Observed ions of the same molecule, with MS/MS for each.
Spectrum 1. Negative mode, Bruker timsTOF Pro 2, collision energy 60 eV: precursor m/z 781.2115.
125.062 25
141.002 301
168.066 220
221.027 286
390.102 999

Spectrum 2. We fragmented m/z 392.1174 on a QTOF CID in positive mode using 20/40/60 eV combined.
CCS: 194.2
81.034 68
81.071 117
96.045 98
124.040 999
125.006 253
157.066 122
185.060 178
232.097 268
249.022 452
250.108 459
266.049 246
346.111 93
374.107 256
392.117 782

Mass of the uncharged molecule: 391.1094 from 781.2115 as [2M-H]-; 391.1101 from 392.1174 as [M+H]+.
Q: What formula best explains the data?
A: C19H21NO6S
Q: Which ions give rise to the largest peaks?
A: from the [2M-H]- precursor, 390.102 C19H20NO6S-, 168.066 C8H10NO3-, 141.002 C6H5O2S-
Q: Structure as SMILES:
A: O=C(NC1CCC(C(=O)O)CC1)c1occc1CS(=O)(=O)c1ccccc1
